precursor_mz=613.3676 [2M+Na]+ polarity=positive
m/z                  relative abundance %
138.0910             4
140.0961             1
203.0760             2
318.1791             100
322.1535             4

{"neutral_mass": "295.1896", "formula": "C15H25N3O3", "precursor_ion": "C30H50N6NaO6+", "smiles": "CC(CNC(=O)NC1(CCO)CCC1)c1c(C)noc1C", "name": "1-[2-(3,5-dimethyl-1,2-oxazol-4-yl)propyl]-3-[1-(2-hydroxyethyl)cyclobutyl]urea", "instrument": "Bruker timsTOF Pro 2", "collision_energy": "40 eV", "ccs": "243.2"}
